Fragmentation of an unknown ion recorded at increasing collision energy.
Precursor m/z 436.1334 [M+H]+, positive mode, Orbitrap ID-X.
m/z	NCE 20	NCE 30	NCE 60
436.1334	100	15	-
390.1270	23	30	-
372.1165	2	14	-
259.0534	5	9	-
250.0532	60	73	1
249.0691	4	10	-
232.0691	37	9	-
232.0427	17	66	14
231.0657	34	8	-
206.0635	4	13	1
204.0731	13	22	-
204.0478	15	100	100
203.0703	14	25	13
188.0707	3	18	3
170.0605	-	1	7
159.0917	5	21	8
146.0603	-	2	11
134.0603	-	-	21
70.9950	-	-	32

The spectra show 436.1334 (C23H22N3O4S+) as the strongest signal at low energy, with 204.0478 (C11H10NOS+) taking its place at high energy.
1. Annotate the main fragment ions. 390.1270 C22H20N3O2S+, 372.1165 C22H18N3OS+, 249.0691 C12H13N2O2S+, 232.0427 C12H10NO2S+, 206.0635 C11H12NOS+, 204.0478 C11H10NOS+, 188.0707 C11H10NO2+, 159.0917 C10H11N2+
2. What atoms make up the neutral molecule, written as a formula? C23H21N3O4S
3. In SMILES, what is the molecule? COc1ccccc1-c1nc(CC(=O)NC(Cc2c[nH]c3ccccc23)C(=O)O)cs1
